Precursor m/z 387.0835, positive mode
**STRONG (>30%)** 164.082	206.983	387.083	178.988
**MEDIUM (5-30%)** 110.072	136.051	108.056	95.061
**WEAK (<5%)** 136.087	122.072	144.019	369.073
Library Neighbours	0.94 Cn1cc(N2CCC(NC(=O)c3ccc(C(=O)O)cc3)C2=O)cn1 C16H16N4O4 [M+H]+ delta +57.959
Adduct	[M+H]+
Candidate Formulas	C16H14ClF3N4O2 (+1.3 ppm), C17H23O4PS2 (-3.4 ppm), C10H15F5N2O8 (+3.5 ppm), C13H20ClF5O3S (+5.3 ppm), C14H16FN4O6P (-7.6 ppm); 196 CHNOPSFCl formulas within 10 ppm
Formula	C16H14ClF3N4O2
Precursor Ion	C16H15ClF3N4O2+
Fragments	206.983 C8H3ClF3O+; 178.988 C7H3ClF3+; 136.087 C7H10N3+
Rdbe	10
Smiles	Cn1cc(N2CCC(NC(=O)c3ccc(C(F)(F)F)cc3Cl)C2=O)cn1
Name	2-chloro-N-[1-(1-methyl-1H-pyrazol-4-yl)-2-oxopyrrolidin-3-yl]-4-(trifluoromethyl)benzamide
Instrument	Bruker timsTOF Pro 2
Collision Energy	20/40/60 eV combined
Ccs	186.5
